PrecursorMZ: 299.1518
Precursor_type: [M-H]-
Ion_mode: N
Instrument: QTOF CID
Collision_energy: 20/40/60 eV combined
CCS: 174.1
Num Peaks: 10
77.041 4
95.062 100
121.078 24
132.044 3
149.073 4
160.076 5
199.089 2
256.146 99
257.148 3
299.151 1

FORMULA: C16H20N4O2
SMILES: C(C)(C(=O)NC(C(N)=O)c1ccccc1)n1nc(C)cc1C
